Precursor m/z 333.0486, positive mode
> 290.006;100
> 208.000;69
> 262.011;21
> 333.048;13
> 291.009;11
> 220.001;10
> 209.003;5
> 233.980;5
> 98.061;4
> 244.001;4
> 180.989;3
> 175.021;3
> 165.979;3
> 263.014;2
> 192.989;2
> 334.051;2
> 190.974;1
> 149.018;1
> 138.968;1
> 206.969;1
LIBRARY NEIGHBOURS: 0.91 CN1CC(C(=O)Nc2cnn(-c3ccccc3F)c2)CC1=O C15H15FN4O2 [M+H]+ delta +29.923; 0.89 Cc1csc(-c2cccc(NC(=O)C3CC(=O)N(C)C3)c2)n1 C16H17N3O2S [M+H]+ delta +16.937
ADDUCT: [M+H]+
NEUTRAL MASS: 332.0402
CANDIDATE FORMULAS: C14H12N4O2S2 (+3.5 ppm), C10H18ClO8P (-4.4 ppm), C24H6F2 (-7.3 ppm), C15H9FN2O6 (-9.5 ppm); 111 CHNOPSFCl formulas within 10 ppm
FORMULA: C14H12N4O2S2
FRAGMENTS: 290.006 C12H8N3O2S2+, 262.011 C11H8N3OS2+, 208.000 C8H6N3S2+
SMILES: CN1CC(C(=O)Nc2nc3ccc4scnc4c3s2)CC1=O
INSTRUMENT: Bruker timsTOF Pro 2
COLLISION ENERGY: stepped 20/40/60 eV
